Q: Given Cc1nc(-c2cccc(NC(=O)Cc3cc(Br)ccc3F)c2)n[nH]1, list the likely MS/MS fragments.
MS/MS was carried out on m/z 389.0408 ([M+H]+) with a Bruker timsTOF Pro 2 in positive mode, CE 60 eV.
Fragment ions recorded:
strong (>30%): 147.080 175.098 186.956
medium (5-30%): 92.050 107.030 107.061 108.038 119.061 134.072 173.083 174.091
